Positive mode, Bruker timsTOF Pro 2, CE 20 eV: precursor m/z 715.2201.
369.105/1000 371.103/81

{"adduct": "[2M+Na]+", "formula": "C18H19FN2O2S", "rdbe": "10"}
